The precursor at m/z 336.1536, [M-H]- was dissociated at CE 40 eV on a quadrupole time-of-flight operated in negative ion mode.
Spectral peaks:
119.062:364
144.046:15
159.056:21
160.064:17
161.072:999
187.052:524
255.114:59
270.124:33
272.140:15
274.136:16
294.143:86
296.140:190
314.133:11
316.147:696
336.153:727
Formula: C17H21F2N3O2
Smiles: O=C1CCc2ccc(NC(=O)C3CCN(CC(F)F)CC3)cc2N1
